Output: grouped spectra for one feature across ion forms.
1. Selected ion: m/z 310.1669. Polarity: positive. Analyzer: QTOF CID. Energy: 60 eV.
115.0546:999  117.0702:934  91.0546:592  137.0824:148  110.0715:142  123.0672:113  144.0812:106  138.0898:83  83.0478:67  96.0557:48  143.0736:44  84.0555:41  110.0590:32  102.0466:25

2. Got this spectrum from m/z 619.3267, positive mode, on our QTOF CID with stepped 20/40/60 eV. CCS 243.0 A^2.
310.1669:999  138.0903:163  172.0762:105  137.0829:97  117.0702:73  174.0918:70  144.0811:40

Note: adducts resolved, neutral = 309.1596 from 310.1669 as [M+H]+; 309.1597 from 619.3267 as [2M+H]+.
Q: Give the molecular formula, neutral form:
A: C17H19N5O
Q: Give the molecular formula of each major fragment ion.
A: from the [2M+H]+ precursor, 310.1669 C17H20N5O+; 174.0918 C11H12NO+; 172.0762 C11H10NO+; 144.0811 C10H10N+; 137.0829 C6H9N4+
Q: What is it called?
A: 4-({3-methyl-5H,6H,7H,8H-[1,2,4]triazolo[4,3-a]pyrazin-7-yl}methyl)-2-(4-methylphenyl)-1,3-oxazole
Q: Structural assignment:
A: Cc1ccc(-c2nc(CN3CCn4c(C)nnc4C3)co2)cc1
